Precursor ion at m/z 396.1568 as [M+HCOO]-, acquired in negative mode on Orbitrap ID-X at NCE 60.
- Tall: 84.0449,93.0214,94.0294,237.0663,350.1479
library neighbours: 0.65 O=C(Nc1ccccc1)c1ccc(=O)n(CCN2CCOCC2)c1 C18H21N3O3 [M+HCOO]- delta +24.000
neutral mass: 351.1583
formula: C20H21N3O3
precursor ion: C21H22N3O5-
fragments: 237.0663 C14H9N2O2-, 94.0294 C5H4NO-, 93.0214 C5H3NO-, 84.0449 C4H6NO-
smiles: O=C1CCCN1CCC1CN(C(=O)c2cc[nH]c(=O)c2)c2ccccc21
